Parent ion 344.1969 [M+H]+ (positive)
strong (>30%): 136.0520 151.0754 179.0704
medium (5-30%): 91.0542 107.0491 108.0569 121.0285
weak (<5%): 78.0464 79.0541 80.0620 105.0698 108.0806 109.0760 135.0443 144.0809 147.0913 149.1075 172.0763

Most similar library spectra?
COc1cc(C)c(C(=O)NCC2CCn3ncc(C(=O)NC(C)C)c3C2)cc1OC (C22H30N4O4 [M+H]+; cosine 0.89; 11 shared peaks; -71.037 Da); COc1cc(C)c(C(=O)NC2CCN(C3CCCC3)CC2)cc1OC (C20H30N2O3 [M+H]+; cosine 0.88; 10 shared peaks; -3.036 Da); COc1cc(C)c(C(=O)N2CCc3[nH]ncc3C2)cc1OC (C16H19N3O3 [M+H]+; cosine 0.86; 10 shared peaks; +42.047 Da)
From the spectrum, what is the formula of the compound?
C19H25N3O3
2D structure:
COc1cc(C)c(C(=O)N2CCCC2c2c(C)n[nH]c2C)cc1OC
MS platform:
Orbitrap ID-X
Collision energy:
NCE 60
